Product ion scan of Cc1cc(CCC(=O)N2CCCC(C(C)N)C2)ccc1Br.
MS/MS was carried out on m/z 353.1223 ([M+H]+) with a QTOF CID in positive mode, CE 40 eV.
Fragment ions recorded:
<5%: 84.0821 [C5H10N+] 117.0707 [C9H9+]
5-30%: 118.0789 [C9H10+] 336.0976 [C17H23BrNO+]
>30%: 112.1129 [C7H14N+] 182.9814 [C8H8Br+] 196.9969 [C9H10Br+]
Collision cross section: 167.1
